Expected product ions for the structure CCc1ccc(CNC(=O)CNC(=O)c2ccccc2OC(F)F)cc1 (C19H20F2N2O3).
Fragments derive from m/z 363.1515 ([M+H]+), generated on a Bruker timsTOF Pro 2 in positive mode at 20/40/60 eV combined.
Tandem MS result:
LARGE (30-100%) | 119.0859 [C9H11+]; 171.0259 [C8H5F2O2+]
MEDIUM (5-30%) | 91.0542 [C7H7+]; 95.0291 [C6H4F+]; 117.0702 [C9H9+]; 123.0244 [C7H4FO+]; 200.0520 [C9H8F2NO2+]; 228.0474 [C10H8F2NO3+]
